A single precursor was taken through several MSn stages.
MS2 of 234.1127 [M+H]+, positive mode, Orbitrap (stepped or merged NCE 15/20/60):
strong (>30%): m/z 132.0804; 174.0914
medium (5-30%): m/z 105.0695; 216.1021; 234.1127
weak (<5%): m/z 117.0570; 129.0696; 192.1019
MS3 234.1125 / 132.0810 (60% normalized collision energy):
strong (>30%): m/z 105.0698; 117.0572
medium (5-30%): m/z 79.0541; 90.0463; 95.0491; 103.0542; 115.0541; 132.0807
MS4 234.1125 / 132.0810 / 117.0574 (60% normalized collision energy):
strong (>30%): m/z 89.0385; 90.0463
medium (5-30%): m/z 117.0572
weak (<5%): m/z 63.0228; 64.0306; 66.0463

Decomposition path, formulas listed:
C13H16NO3+, minus C4H6O3 gives C9H10N+, minus CH3 gives C8H7N+
1. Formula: C13H15NO3
2. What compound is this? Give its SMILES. CC(=O)N1CCc2ccccc2C1CC(=O)O
